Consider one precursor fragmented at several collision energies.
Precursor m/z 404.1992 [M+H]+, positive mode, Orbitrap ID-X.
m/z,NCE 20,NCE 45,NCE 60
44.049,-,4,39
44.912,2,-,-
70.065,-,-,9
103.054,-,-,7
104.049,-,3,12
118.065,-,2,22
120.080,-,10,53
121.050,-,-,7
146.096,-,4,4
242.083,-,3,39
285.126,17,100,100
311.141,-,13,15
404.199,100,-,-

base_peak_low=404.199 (C22H23FN7+); base_peak_high=285.126 (C14H14FN6+)
Question: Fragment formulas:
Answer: 311.141 C16H16FN6+; 285.126 C14H14FN6+; 242.083 C12H9FN5+; 120.080 C8H10N+; 118.065 C8H8N+; 104.049 C7H6N+; 44.049 C2H6N+
Question: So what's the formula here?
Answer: C22H22FN7
Question: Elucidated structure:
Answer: c12nc(Nc3cccc(F)c3)nc(N3CCN(c4ccccc4)CC3)c1cnn2C
